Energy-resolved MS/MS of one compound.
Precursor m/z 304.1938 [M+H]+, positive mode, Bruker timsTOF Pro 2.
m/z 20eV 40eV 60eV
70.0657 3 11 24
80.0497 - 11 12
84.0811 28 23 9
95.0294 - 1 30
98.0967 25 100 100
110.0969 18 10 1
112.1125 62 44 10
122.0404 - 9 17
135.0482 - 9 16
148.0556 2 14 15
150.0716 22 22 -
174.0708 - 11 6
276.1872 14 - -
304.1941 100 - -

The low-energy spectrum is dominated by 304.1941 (C16H23FN5+), the high-energy spectrum by 98.0967 (C6H12N+).
- What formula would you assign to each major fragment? 112.1125 C7H14N+; 110.0969 C7H12N+; 98.0967 C6H12N+; 95.0294 C6H4F+; 84.0811 C5H10N+; 80.0497 C5H6N+; 70.0657 C4H8N+
- Formula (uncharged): C16H22FN5
- Which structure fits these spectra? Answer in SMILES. CC1CC(NCc2cn(-c3ccc(F)cc3)nn2)CCN1C
